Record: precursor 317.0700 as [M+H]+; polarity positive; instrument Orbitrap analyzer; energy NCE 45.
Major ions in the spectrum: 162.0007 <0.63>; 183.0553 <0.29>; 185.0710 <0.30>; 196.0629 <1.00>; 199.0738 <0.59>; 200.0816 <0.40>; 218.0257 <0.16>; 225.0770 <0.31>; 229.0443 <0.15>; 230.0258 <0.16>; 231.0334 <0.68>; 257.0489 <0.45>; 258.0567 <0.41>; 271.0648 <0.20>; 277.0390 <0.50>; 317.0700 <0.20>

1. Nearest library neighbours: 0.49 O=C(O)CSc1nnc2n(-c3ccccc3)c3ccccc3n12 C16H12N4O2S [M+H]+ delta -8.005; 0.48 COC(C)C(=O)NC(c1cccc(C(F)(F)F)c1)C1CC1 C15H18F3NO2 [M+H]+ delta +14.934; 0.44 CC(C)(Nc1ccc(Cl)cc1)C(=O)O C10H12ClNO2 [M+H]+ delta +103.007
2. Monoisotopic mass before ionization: 316.0630
3. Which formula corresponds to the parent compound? C14H12N4O3S
4. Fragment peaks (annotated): 277.0390 C11H9N4O3S+; 257.0489 C12H9N4OS+; 231.0334 C10H7N4OS+
5. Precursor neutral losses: C2H4O2 (acetic acid) to 257.0489
6. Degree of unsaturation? 11
7. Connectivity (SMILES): C=CCn1c(=O)c2ccccc2n2c(SCC(=O)O)nnc12
